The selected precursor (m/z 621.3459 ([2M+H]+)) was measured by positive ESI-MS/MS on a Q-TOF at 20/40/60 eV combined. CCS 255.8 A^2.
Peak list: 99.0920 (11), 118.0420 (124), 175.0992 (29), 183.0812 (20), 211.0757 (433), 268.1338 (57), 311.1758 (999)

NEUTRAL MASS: 310.1681
FORMULA: C19H22N2O2
SMILES: O=C(c1ccc(COc2ccccc2)cc1)N1CCCNCC1
NAME: 1-[4-(phenoxymethyl)benzoyl]-1,4-diazepane
